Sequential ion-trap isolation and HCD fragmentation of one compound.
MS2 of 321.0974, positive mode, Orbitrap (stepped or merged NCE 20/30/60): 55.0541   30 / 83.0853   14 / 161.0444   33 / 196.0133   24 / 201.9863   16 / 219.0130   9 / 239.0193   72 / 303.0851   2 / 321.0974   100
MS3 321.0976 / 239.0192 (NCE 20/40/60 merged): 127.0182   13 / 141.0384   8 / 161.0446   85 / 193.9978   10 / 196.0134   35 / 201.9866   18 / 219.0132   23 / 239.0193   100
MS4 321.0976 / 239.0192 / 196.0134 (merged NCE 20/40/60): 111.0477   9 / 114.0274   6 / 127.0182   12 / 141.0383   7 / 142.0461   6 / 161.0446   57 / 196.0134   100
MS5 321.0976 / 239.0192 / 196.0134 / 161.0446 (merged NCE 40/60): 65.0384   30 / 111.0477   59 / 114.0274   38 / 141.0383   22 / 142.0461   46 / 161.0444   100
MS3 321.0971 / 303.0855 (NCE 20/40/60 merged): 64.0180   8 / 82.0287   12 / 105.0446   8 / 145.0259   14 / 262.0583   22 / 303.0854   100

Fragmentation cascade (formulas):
C14H17ClF3N2O+, minus C6H10 gives C8H7ClF3N2O+, minus CHNO gives C7H6ClF3N+, minus Cl gives C7H6F3N+
C14H17ClF3N2O+, minus H2O gives C14H15ClF3N2+
{"adduct": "[M+H]+", "formula": "C14H16ClF3N2O", "smiles": "O=C(Nc1ccc(Cl)c(C(F)(F)F)c1)NC1CCCCC1"}
